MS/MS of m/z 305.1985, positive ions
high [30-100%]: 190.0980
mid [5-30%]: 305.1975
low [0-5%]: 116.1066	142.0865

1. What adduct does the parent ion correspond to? [M+H]+
2. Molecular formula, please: C16H24N4O2
3. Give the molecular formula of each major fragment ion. 190.0980 C10H12N3O+
4. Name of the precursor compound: 2,5-dimethyl-N-[1-(pyridin-2-yl)pyrrolidin-3-yl]morpholine-4-carboxamide
5. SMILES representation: C1CN(c2ccccn2)CC1NC(=O)N1CC(C)OCC1C
6. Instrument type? Bruker timsTOF Pro 2
7. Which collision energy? 20 eV
8. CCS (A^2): 174.9
